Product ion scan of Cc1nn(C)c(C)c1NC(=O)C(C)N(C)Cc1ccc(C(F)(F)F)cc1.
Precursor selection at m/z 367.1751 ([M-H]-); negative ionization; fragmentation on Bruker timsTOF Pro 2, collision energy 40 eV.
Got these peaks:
mz,intensity
124.0866,9
124.0888,8
136.0509,74
159.0401,5
165.0923,26
165.0985,3
180.1141,100
